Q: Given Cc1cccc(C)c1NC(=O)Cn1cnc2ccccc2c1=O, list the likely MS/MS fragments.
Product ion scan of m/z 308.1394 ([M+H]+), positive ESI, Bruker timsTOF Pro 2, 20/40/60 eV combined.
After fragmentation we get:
INTENSE (>30%) | 308.1399 [C18H18N3O2+] 147.0560 [C8H7N2O+]
MODERATE (5-30%) | 134.0970 [C9H12N+] 105.0702 [C8H9+] 91.0543 [C7H7+] 119.0734 [C8H9N+] 120.0808 [C8H10N+] 118.0655 [C8H8N+]
CCS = 173.7
